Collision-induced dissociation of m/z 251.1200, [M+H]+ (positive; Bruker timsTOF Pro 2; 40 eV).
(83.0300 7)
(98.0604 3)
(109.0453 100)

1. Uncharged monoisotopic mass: 250.1118
2. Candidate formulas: C15H19ClO (+1.1 ppm), C14H19O2P (+1.8 ppm), C13H15FN2O2 (+3.9 ppm), C13H18N2OS (-5.0 ppm); 12 CHNOPSFCl formulas within 10 ppm
3. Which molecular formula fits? C13H15FN2O2
4. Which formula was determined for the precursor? C13H16FN2O2+
5. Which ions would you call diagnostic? 109.0453 = fluorobenzyl
6. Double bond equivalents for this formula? 7
7. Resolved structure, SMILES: CC1NC(=O)N(Cc2ccccc2F)C(=O)C1C
8. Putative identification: 3-[(2-fluorophenyl)methyl]-5,6-dimethyl-1,3-diazinane-2,4-dione
